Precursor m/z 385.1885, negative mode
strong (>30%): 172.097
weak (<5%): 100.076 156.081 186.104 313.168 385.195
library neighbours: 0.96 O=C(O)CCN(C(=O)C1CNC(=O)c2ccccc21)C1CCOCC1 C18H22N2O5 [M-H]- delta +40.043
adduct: [M-H]-
candidate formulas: C20H26N4O4 (+1.0 ppm), C14H27N8O3P (+3.6 ppm), C19H30O8 (+4.4 ppm), C14H31ClN4O6 (+6.6 ppm); 76 CHNOPSFCl formulas within 10 ppm
formula: C20H26N4O4
fragments: 172.097 C8H14NO3-, 100.076 C5H10NO-
smiles: Cc1ccc(-n2nnc(CC(=O)N(CCC(=O)O)C3CCOCC3)c2C)cc1
name: 3-{2-[5-methyl-1-(4-methylphenyl)-1H-1,2,3-triazol-4-yl]-N-(oxan-4-yl)acetamido}propanoic acid
instrument: Bruker timsTOF Pro 2
collision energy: 20/40/60 eV combined
ccs: 202.5
